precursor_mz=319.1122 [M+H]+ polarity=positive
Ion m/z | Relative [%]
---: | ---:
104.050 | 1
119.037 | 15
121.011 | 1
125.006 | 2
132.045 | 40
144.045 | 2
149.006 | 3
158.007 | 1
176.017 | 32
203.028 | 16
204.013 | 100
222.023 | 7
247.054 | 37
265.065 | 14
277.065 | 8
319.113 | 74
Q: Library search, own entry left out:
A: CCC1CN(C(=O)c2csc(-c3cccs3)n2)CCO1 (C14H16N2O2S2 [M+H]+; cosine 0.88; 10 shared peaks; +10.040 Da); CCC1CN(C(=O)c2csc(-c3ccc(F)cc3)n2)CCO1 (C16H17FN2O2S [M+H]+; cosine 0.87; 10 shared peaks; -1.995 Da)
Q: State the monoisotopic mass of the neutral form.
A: 318.1038
Q: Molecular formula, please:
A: C16H18N2O3S
Q: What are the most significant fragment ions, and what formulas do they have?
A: 277.065 C13H13N2O3S+; 265.065 C12H13N2O3S+; 247.054 C12H11N2O2S+; 204.013 C10H6NO2S+; 203.028 C10H7N2OS+; 176.017 C9H6NOS+
Q: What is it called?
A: 4-[4-(5-methyl-1,4-oxazepane-4-carbonyl)-1,3-thiazol-2-yl]phenol
Q: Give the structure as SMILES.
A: CC1CCOCCN1C(=O)c1csc(-c2ccc(O)cc2)n1
Q: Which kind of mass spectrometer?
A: Bruker timsTOF Pro 2
Q: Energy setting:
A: 20/40/60 eV combined
Q: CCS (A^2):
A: 175.6
